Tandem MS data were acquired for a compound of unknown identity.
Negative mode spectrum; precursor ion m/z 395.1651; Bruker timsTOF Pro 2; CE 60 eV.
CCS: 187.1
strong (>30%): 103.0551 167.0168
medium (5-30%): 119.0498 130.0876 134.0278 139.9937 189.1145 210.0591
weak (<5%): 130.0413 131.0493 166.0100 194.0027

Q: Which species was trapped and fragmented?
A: [M-H]-
Q: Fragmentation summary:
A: 167.0168 C8H7O2S-, 130.0876 C6H12NO2-, 103.0551 C8H7-
Q: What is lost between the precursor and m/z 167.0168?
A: C11H20N2O3
Q: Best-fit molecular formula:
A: C19H28N2O5S
Q: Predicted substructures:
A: carboxylic acid; amide; sulfonamide; benzene ring; pyrrolidine
Q: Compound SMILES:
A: CC(C)N(CCC(=O)O)C(=O)CCc1ccc(S(=O)(=O)N2CCCC2)cc1
